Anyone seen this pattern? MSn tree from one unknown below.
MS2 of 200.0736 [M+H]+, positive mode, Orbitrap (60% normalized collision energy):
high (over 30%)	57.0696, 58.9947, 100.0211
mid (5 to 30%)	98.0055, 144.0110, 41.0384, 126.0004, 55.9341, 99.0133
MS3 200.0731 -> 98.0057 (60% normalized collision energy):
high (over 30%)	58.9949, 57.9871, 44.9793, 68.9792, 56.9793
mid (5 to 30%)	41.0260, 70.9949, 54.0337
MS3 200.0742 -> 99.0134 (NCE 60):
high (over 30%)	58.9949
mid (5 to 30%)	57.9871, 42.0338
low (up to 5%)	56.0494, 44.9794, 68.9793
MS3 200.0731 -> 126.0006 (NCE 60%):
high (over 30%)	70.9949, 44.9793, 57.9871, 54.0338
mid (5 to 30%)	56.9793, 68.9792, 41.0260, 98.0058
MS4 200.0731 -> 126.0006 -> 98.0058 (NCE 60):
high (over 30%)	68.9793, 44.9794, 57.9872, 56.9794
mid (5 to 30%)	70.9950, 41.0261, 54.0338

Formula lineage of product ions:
C9H14NO2S+ -(C5H10O2)-> C4H4NS+
C9H14NO2S+ -(C5H9O2)-> C4H5NS+
C9H14NO2S+ -(C4H10O)-> C5H4NOS+ -(CO)-> C4H4NS+
FORMULA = C9H13NO2S
SMILES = CC(C)(C)Cc1ncc(C(=O)O)s1
NAME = 2-(2,2-dimethylpropyl)-1,3-thiazole-5-carboxylic acid
